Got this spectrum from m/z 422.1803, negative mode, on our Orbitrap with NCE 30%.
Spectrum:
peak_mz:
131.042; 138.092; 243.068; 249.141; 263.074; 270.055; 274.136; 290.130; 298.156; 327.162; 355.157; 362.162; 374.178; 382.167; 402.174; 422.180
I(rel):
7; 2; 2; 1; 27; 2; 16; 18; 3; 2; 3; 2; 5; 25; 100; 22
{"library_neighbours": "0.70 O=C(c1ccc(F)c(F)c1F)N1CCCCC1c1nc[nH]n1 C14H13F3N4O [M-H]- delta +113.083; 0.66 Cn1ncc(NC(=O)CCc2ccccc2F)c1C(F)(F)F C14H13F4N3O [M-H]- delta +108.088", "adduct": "[M-H]-", "candidate_formulas": "C17H31ClFN5O2S (+1.1 ppm), C20H24F3N5O2 (-1.5 ppm), C11H26F4N9O2P (-1.8 ppm), C23H31F2NS2 (+2.3 ppm), C23H26FN5S (-4.1 ppm); 61 CHNOPSFCl formulas within 5 ppm", "formula": "C20H24F3N5O2", "groups": "amide; tertiary amine; benzene ring; piperidine; pyrazole; aryl fluoride", "smiles": "CC1CCCCN1CC(=O)Nc1ccc(F)c(NC(=O)c2cnn(C)c2C(F)F)c1"}
